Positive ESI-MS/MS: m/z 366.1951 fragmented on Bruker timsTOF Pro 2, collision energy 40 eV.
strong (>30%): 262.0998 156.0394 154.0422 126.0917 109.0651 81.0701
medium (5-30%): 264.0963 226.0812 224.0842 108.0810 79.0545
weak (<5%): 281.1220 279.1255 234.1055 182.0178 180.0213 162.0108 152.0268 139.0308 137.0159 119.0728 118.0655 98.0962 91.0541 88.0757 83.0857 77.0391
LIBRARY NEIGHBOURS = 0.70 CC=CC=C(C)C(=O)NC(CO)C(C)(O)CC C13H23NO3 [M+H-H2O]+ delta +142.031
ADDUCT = [M+H]+
FORMULA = C19H28ClN3O2
PRECURSOR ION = C19H29ClN3O2+
RDBE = 7
SMILES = NC1CCCC(C(=O)NCC(c2ccccc2Cl)N2CCOCC2)C1
NAME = 3-amino-N-[2-(2-chlorophenyl)-2-(morpholin-4-yl)ethyl]cyclohexane-1-carboxamide
